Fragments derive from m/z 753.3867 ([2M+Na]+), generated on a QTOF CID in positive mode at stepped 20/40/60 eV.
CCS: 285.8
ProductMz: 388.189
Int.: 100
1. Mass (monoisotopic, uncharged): 365.1991
2. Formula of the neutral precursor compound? C23H27NO3
3. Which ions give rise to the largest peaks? 388.189 C23H27NNaO3+
